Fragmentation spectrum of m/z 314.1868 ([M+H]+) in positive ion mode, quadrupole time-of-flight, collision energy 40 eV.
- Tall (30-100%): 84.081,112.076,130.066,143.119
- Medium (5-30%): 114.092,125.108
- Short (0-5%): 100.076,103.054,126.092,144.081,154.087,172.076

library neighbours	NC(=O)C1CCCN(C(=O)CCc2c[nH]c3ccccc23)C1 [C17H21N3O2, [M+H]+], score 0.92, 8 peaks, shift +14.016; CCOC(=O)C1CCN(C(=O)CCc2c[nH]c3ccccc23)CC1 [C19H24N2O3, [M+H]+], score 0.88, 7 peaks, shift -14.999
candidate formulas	C18H23N3O2 (+1.6 ppm), C10H27N5O4S (+3.7 ppm), C17H28ClNO2 (-4.3 ppm); 26 CHNOPSFCl formulas within 10 ppm
formula	C18H23N3O2
fragments	143.119 C7H15N2O+, 130.066 C9H8N+, 112.076 C6H10NO+
smiles	CNC(=O)C1CCCN(C(=O)CCc2c[nH]c3ccccc23)C1
